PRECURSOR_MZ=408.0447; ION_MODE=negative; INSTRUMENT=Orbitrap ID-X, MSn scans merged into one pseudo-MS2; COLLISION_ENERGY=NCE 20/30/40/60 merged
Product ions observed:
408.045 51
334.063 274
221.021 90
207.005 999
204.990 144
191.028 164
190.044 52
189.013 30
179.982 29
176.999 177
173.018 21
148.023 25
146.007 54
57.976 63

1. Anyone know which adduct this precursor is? [M-H]-
2. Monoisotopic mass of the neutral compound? 409.0530
3. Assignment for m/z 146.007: C8H4NS-
4. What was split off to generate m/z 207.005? C9H6F3NO
5. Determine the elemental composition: C18H14F3N3OS2
6. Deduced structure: O=C(CSc1ncnc2sc3c(c12)CCC3)Nc1cccc(C(F)(F)F)c1
